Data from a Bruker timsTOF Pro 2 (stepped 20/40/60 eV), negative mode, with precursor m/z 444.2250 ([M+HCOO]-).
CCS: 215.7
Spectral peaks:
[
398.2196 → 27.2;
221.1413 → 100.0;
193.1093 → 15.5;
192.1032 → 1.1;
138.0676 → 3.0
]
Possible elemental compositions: C21H29N5O3 (-0.6 ppm), C21H34FNO3S (+6.1 ppm), C21H29F4N3 (-7.4 ppm), C22H27F2N5 (+8.4 ppm); 54 CHNOPSFCl formulas within 10 ppm
What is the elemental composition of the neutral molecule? C21H29N5O3
Q: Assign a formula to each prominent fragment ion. 398.2196 C21H28N5O3-, 221.1413 C11H17N4O-, 193.1093 C9H13N4O-
Structural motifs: methoxy; urea; benzene ring; piperidine; pyrimidine
Which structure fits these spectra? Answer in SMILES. C1CN(C(=O)NCc2cc(C)cc(OC)c2)CCC1Nc1cc(OCC)ncn1
Exam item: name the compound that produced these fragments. 4-[(6-ethoxypyrimidin-4-yl)amino]-N-[(3-methoxy-5-methylphenyl)methyl]piperidine-1-carboxamide
